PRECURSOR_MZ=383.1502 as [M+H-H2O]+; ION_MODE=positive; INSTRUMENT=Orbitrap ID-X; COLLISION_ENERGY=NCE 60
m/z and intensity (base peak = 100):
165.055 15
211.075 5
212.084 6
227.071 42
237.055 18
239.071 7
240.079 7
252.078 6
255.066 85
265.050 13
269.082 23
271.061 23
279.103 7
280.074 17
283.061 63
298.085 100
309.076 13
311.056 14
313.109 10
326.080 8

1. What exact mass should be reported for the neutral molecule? 400.1522
2. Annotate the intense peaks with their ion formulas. 298.085 C17H14O5+; 283.061 C16H11O5+; 269.082 C16H13O4+; 255.066 C15H11O4+; 227.071 C14H11O3+
3. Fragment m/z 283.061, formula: C16H11O5+
4. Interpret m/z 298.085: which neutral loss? C5H9O
5. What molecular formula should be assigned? C22H24O7
6. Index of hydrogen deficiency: 11
7. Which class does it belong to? Tannins
8. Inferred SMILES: O1COc2c1cc1c(c2OC)C23C(=O)C(OC)=C(OC)C=C2CC(C)C3(C)C1O
9. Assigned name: Heteroclitin G
10. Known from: Kadsura heteroclita, Kadsura angustifolia, Kadsura philippinensis
